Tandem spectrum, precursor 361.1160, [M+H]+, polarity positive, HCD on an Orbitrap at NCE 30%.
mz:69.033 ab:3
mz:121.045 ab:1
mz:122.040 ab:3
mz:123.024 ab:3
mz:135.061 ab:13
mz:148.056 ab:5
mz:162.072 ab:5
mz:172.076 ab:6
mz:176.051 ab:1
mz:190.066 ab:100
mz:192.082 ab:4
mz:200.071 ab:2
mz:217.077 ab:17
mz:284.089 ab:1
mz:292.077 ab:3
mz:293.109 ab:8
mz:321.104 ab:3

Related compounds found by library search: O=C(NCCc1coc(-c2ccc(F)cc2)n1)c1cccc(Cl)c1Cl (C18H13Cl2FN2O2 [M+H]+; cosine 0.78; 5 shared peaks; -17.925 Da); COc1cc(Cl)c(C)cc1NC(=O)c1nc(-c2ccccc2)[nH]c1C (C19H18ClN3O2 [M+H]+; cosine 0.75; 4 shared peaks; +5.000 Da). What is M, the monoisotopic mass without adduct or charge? 360.1086. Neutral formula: C19H15F3N2O2. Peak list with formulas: 321.104 C19H14FN2O2+; 293.109 C18H14FN2O+; 217.077 C12H10FN2O+; 192.082 C11H11FNO+; 190.066 C11H9FNO+; 172.076 C11H10NO+; 162.072 C10H9FN+; 148.056 C9H7FN+. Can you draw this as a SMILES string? O=C(NCCc1coc(-c2ccc(F)cc2)n1)C(F)(F)c1ccccc1.
